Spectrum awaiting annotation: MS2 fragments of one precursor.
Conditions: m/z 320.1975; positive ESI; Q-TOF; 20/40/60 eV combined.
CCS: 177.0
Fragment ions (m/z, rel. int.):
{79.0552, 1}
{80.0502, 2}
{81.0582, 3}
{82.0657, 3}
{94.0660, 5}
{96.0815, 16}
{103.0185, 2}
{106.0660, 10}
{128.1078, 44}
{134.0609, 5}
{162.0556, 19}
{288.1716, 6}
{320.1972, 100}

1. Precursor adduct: [M+H]+
2. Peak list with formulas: 288.1716 C16H22N3O2+, 162.0556 C9H8NO2+, 134.0609 C8H8NO+, 128.1078 C7H14NO+, 106.0660 C7H8N+, 96.0815 C6H10N+, 94.0660 C6H8N+
3. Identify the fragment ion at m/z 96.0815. C6H10N+
4. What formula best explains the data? C17H25N3O3
5. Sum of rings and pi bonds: 7
6. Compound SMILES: CNC(=O)c1cccc(C(=O)N(C)CC2CC(OC)CN2C)c1
